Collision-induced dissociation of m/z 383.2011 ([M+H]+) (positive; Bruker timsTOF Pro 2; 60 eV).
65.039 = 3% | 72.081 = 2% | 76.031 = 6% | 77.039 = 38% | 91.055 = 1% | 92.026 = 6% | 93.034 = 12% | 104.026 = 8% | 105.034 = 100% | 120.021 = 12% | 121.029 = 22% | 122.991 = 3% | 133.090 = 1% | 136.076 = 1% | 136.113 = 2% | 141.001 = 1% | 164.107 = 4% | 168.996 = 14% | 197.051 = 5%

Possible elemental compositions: C19H30N2O4S (+3.1 ppm), C20H31O5P (+7.6 ppm), C15H23F5N6 (+8.9 ppm), C19H27FN2O5 (+9.0 ppm); 69 CHNOPSFCl formulas within 10 ppm
Q: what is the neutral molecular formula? C19H30N2O4S
In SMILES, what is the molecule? CCOCC1CCCN(C(=O)c2cccc(S(=O)(=O)N(CC)CC)c2)C1
